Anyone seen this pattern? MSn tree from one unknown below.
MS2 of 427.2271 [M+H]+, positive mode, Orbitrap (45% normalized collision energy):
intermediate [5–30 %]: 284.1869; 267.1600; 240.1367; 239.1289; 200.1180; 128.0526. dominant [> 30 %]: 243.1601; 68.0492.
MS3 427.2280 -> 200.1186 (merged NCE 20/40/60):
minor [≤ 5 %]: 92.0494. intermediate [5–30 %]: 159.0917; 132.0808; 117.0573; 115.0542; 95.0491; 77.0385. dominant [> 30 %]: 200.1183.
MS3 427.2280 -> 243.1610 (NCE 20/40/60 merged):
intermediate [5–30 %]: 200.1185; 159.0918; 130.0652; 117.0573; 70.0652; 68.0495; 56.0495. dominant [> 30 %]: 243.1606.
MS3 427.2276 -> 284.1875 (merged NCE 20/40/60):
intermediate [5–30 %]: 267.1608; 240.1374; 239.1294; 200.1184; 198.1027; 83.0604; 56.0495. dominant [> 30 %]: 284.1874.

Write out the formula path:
C22H31N6OS+ -(C10H17N3OS)-> C12H14N3+
C22H31N6OS+ -(C8H12N2OS)-> C14H19N4+
C22H31N6OS+ -(C6H9NOS)-> C16H22N5+
Q: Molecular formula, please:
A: C22H30N6OS
Q: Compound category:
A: Organic acids and derivatives > Carboxylic acids and derivatives > Amino acids, peptides, and analogues
Q: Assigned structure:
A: Cc1cc(N2CCN(C3CNC(C(=O)N4CCSC4)C3)CC2)n(-c2ccccc2)n1
Q: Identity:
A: Teneligliptin
